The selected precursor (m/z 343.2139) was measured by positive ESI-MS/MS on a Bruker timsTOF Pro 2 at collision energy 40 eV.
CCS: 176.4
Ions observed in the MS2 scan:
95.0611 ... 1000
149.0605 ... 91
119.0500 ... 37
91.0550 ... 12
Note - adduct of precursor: [M+H]+. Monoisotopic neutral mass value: 342.2056. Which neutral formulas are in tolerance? C13H32Cl2N6 (+0.2 ppm), C19H26N4O2 (+3.1 ppm), C11H30N6O4S (+5.0 ppm), C16H32F2O3S (+7.6 ppm), C24H26N2 (-8.7 ppm); 32 CHNOPSFCl formulas within 10 ppm. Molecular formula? C19H26N4O2. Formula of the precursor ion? C19H27N4O2+. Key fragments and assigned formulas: 149.0605 C9H9O2+; 119.0500 C8H7O+; 95.0611 C5H7N2+. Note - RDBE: 9. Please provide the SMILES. COCc1ccccc1C(=O)N1CCCN(Cc2cnn(C)c2)CC1.
